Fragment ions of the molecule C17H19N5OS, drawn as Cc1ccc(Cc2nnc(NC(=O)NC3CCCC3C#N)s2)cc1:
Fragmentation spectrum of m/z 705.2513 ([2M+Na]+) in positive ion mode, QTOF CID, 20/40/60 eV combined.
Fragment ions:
mz,intensity
159.051,4
159.058,7
228.057,18
254.037,18
364.121,100
Ion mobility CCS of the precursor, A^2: 252.3
